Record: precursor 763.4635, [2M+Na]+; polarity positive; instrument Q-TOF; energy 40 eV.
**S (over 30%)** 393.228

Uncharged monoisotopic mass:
370.2369
Provide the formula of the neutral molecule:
C21H30N4O2
Identify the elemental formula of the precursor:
C42H60N8NaO4+
